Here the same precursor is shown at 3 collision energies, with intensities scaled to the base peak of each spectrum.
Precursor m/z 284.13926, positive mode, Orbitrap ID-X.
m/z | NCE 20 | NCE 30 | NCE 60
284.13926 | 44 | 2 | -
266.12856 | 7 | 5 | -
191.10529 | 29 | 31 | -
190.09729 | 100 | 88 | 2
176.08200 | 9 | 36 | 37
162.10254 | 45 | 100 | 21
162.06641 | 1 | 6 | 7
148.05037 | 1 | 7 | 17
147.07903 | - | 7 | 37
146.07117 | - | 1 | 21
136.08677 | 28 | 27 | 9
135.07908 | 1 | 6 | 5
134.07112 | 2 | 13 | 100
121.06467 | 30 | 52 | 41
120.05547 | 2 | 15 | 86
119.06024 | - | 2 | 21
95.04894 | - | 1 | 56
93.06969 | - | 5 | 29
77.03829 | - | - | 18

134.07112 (C7H8N3+) becomes the base peak at high energy, while 190.09729 (C10H12N3O+) holds that role at low energy.
Question: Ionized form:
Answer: [M+H]+
Question: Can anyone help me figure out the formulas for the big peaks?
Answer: 191.10529 C10H13N3O+, 190.09729 C10H12N3O+, 176.08200 C9H10N3O+, 162.10254 C9H12N3+, 148.05037 C7H6N3O+, 147.07903 C8H9N3+, 146.07117 C8H8N3+, 136.08677 C7H10N3+
Question: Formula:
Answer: C16H17N3O2
Question: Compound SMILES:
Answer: CC(Oc1ccccc1)C(=O)Nc1nccnc1C1CC1
